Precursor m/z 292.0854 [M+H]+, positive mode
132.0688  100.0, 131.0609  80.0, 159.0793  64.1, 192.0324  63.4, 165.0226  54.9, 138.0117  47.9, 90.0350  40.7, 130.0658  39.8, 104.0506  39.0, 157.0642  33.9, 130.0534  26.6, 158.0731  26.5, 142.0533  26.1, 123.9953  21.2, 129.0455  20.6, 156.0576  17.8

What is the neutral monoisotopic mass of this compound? 291.0775. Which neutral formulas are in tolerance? C7H14ClN9S (-0.1 ppm), C14H14ClN3O2 (+2.3 ppm), C10H12F3N5S (+5.4 ppm), C11H18ClN3O2S (-9.3 ppm); 45 CHNOPSFCl formulas within 10 ppm. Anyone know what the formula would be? C14H14ClN3O2. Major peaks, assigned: 192.0324 C9H7ClN3+, 142.0533 C9H6N2+, 138.0117 C7H5ClN+, 123.9953 C6H3ClN+, 90.0350 C6H4N+. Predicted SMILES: O=C(Nc1ccc(Cl)cc1-n1cccn1)C1CCOC1. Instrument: Bruker timsTOF Pro 2. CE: 60 eV. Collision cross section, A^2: 170.0.
